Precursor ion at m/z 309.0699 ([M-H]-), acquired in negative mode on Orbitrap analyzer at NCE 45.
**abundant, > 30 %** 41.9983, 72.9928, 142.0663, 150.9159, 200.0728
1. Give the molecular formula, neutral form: C17H14N2O2S
2. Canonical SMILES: O=C(Nc1cc(-c2ccsc2)no1)C1(c2ccccc2)CC1
3. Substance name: 1-PHENYL-N-[3-(THIOPHEN-3-YL)-1,2-OXAZOL-5-YL]CYCLOPROPANE-1-CARBOXAMIDE
